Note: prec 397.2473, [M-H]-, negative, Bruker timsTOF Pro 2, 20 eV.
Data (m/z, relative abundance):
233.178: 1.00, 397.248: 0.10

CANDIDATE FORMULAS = C20H30N8O (+0.8 ppm), C15H30F4N8 (+4.1 ppm), C22H39ClN2S (+5.8 ppm), C19H37ClF2N2O2 (+8.6 ppm); 44 CHNOPSFCl formulas within 10 ppm
FORMULA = C20H30N8O
FRAGMENTS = 233.178 C13H21N4-
SMILES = c1(C2CCCCC2)nc(C2CCCN(C(=O)NCc3nnc4n3CCC4)C2)n[nH]1
